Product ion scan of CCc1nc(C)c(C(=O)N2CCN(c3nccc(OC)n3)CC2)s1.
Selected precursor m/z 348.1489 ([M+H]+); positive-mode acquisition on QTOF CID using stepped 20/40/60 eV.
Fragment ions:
> 70.9964 5
> 126.0378 44
> 154.0329 100
> 221.1045 2
> 348.1494 54
CCS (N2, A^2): 178.7
